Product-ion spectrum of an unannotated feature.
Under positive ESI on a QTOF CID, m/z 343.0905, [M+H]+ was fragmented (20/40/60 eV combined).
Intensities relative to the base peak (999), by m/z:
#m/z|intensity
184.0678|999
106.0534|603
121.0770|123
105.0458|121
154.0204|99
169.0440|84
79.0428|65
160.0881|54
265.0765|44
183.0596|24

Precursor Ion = C13H19N4O3S2+
Fragments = 184.0678 C8H12N2OS+, 169.0440 C7H9N2OS+, 79.0428 C5H5N+
Formula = C13H18N4O3S2
Smiles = Cc1nc(S(=O)(=O)Nc2ccc(N=S(C)(C)=O)cc2)cn1C
